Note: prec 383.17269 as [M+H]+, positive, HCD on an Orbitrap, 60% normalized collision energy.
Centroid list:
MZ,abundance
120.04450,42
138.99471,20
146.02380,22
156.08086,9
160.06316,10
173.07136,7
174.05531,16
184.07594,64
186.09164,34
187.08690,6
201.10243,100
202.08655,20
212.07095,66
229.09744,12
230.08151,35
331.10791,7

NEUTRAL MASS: 382.1641
PRECURSOR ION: C20H23N4O4+
FORMULA: C20H22N4O4
SMILES: NC(=O)c1ccccc1NC(=O)CCCCC(=O)Nc1ccccc1C(N)=O
